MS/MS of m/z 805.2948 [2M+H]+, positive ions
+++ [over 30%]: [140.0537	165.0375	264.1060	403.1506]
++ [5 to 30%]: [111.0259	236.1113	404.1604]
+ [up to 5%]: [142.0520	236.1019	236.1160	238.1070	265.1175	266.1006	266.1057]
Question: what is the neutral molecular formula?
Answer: C21H26N2O2S2
Question: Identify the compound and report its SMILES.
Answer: CCCC(NC(=O)c1csc2c1CCCC2)C(=O)N1CCc2sccc2C1
Question: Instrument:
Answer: Bruker timsTOF Pro 2
Question: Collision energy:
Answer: 20/40/60 eV combined
Question: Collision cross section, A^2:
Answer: 275.1
